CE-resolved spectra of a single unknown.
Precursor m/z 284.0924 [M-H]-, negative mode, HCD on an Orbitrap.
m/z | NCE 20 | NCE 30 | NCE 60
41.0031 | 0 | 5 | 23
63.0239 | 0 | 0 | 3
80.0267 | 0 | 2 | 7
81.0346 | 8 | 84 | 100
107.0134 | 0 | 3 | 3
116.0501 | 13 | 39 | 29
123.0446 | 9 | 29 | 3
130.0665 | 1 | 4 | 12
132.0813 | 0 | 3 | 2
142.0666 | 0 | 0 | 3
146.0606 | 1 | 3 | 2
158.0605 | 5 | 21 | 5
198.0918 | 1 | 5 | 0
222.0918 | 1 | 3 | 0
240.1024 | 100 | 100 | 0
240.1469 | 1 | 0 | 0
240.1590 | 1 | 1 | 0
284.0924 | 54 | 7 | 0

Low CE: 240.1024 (C15H14NO2-) most intense. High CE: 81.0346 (C5H5O-) most intense.
Question: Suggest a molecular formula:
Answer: C16H15NO4
Question: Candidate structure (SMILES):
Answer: Cc1ccc(C(=O)N2CC(CC(=O)O)c3ccccc32)o1
